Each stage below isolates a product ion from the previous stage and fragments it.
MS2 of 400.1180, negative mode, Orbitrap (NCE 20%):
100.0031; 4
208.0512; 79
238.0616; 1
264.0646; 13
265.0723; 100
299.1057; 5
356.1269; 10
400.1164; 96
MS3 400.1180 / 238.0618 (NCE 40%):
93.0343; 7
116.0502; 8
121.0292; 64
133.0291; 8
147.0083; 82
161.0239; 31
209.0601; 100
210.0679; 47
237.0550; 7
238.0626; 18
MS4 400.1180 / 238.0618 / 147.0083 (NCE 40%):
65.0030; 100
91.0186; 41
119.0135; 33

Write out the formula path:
C24H18NO5-, minus C9H8NO2 gives C15H10O3-
Ion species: [M-H]-
So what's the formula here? C24H19NO5
Any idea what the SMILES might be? O=C(O)CNC(=O)c1c(-c2ccccc2)oc2ccc(OCc3ccccc3)cc12
